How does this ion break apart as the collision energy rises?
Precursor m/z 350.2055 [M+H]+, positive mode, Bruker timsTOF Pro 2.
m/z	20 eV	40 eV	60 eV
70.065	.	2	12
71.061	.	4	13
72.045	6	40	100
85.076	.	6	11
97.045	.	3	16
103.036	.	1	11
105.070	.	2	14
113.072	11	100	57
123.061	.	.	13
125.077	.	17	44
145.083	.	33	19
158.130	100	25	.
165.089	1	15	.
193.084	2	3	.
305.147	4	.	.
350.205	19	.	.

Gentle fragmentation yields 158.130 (C7H16N3O+) as the main ion, while stronger fragmentation makes 72.045 (C3H6NO+) the main ion.
Label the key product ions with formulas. 165.089 C8H12F3+, 158.130 C7H16N3O+, 145.083 C8H11F2+, 113.072 C5H9N2O+, 105.070 C8H9+, 103.036 C5H5F2+, 97.045 C6H6F+, 85.076 C4H9N2+. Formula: C16H26F3N3O2. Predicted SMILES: CN(C)C(=O)N1CCN(C(=O)CC2CCC(C(F)(F)F)CC2)CC1. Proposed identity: N,N-dimethyl-4-{2-[4-(trifluoromethyl)cyclohexyl]acetyl}piperazine-1-carboxamide.
